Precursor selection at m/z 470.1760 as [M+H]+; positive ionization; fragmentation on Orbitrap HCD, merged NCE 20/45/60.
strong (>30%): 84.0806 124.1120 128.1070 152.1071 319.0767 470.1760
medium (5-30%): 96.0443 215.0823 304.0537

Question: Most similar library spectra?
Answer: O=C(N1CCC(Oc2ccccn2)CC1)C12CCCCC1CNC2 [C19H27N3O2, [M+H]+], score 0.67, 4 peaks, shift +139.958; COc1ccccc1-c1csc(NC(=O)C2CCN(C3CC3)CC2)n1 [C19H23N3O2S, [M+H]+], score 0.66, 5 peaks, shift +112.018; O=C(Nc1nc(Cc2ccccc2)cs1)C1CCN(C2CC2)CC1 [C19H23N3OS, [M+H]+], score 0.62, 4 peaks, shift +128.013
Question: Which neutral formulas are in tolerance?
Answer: C12H28ClF3N9O3P (-1.3 ppm), C24H25ClFN5O2 (+1.4 ppm), C17H32F4NO5PS (+2.6 ppm), C26H25F2NO5 (-2.9 ppm), C13H33ClFN7O4S2 (-4.4 ppm); 127 CHNOPSFCl formulas within 5 ppm
Question: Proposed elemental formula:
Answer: C24H25ClFN5O2
Question: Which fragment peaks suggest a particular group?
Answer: 84.0806 = tetrahydropyridinium (piperidine type)
Question: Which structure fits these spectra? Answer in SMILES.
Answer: C(=O)(C=CCN1CCCCC1)Nc1cc2c(Nc3ccc(F)c(Cl)c3)ncnc2cc1OC
Question: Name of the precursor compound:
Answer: Dacomitinib
